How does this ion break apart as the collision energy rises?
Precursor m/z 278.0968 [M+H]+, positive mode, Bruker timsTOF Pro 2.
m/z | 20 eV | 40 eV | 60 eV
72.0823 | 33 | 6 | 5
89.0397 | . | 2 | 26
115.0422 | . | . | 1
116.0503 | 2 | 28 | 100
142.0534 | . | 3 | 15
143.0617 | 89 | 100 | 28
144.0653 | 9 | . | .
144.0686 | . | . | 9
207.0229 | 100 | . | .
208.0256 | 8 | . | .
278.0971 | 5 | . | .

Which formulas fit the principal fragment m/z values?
207.0229 C9H7N2O2S+; 143.0617 C9H7N2+; 142.0534 C9H6N2+; 72.0823 C4H10N+
Proposed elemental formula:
C13H15N3O2S
Structural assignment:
O=S(=O)(Nc1cccc2cccnc12)N1CCCC1
Substance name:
N-(quinolin-8-yl)pyrrolidine-1-sulfonamide
